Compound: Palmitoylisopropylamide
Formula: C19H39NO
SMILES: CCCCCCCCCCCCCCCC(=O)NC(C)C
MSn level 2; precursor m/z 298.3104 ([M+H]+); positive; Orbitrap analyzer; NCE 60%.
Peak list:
MID-SIZE PEAKS (5-30%): 256.2646 [C16H34NO+]; 55.0539 [C4H7+]; 41.0384 [C3H5+]
BIG PEAKS (above 30% of base peak): 57.0696 [C4H9+]; 88.0753 [C4H10NO+]; 43.0540 [C3H7+]; 102.0910 [C5H12NO+]; 74.0597 [C3H8NO+]
